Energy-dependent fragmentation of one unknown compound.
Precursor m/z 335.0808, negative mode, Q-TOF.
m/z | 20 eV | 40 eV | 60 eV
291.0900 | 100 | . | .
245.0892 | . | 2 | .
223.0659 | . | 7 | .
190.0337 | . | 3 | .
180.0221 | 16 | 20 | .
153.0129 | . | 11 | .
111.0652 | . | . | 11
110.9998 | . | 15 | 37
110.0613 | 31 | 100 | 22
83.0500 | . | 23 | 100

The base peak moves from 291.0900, C15H16ClN2O2-, at the lowest energy to 83.0500, C5H7O-, at the highest.
{"adduct": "[M-H]-", "fragments": "291.0900 C15H16ClN2O2-, 180.0221 C9H7ClNO-, 153.0129 C8H6ClO-, 110.9998 C6H4Cl-, 110.0613 C6H8NO-, 83.0500 C5H7O-", "formula": "C16H17ClN2O4", "smiles": "O=C(c1ccc(Cl)cc1)N1CCN(C(=O)C2(C(=O)O)CC2)CC1"}
